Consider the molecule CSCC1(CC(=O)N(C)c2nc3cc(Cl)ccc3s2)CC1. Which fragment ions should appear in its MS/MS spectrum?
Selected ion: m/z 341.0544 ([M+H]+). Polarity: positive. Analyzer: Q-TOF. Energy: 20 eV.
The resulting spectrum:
67.054:3 [C5H7+], 95.049:6 [C6H7O+], 101.042:27 [C5H9S+], 115.058:9 [C6H11S+], 143.053:100 [C7H11OS+], 199.010:13 [C8H8ClN2S+],
341.054:3 [C15H18ClN2OS2+]
Collision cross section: 175.1
